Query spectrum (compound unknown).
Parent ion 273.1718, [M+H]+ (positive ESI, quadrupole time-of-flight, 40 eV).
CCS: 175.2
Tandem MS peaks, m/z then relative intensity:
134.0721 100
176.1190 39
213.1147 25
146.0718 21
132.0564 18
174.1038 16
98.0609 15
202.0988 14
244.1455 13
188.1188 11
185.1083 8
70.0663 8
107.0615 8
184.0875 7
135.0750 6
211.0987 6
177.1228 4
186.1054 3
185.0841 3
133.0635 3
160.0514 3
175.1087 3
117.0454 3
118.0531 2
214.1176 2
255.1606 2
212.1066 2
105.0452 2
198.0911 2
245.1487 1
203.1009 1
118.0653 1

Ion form [M+H]+; neutral M computed as 273.1718 - 1.0073 = 272.1645.
Candidates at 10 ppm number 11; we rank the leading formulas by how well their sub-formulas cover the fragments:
C15H20N4O +3.0 ppm, 87%
C8H17FN10 +8.7 ppm, 63%
C10H20F4N4 +7.8 ppm, 12%
Alternative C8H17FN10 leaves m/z 98.0609 unexplained; C15H20N4O annotates it as C5H8NO+.
Fragment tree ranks C15H20N4O first (+3.0 ppm, RDBE 8).
Can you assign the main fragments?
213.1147 C12H13N4+, loss of C3H8O
176.1190 C10H14N3+, loss of C5H7NO
146.0718 C8H8N3+, loss of C7H13NO
134.0721 C7H8N3+, loss of C8H13NO
132.0564 C7H6N3+, loss of C8H15NO
Correct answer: CC(C)n1cc2cc(NC(=O)C3CCNC3)ccc2n1 with formula C15H20N4O
